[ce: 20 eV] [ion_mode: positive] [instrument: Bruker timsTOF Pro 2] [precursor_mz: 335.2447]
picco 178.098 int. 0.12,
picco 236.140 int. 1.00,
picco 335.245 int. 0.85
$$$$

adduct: [M+H]+
candidate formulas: C18H30N4O2 (+1.6 ppm), C13H31ClN8 (+4.2 ppm), C17H34O6 (+5.6 ppm), C11H27FN10O (+6.3 ppm), C14H26N10 (+9.7 ppm); 14 CHNOPSFCl formulas within 10 ppm
formula: C18H30N4O2
precursor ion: C18H31N4O2+
smiles: OCCCOc1cncc(N2CCCC(N3CCCCCC3)C2)n1
